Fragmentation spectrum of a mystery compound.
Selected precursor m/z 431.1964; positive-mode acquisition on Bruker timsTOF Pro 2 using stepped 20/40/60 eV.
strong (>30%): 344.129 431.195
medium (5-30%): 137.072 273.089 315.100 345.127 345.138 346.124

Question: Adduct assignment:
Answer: [M+H]+
Question: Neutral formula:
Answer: C21H27ClN6O2
Question: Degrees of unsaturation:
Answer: 11
Question: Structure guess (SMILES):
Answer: CN1CCN(c2cc(NCC(c3ccc(Cl)cc3)N3CCOCC3)ncn2)CC1=O
Question: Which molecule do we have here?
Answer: 4-(6-{[2-(4-chlorophenyl)-2-(morpholin-4-yl)ethyl]amino}pyrimidin-4-yl)-1-methylpiperazin-2-one
